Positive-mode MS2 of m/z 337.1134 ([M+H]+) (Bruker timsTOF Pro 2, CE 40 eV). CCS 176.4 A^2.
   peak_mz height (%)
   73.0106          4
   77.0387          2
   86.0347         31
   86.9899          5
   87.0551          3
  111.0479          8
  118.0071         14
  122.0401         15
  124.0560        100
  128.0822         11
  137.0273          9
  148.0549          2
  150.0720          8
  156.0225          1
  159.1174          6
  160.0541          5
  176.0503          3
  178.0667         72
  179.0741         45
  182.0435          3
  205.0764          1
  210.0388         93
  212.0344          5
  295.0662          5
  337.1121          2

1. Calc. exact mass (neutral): 336.1056
2. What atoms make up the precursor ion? C15H18FN4O2S+
3. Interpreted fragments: 210.0388 C10H9FNOS+; 178.0667 C10H9FNO+; 124.0560 C7H7FN+
4. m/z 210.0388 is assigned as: C10H9FNOS+
5. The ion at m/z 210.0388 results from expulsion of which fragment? C5H9N3O
6. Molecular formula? C15H17FN4O2S
7. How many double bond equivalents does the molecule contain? 9
8. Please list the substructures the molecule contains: lactam, phenol, thioether, benzene ring, aryl fluoride
9. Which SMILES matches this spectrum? CCCn1c(O)nnc1SC1CCN(c2ccccc2F)C1=O
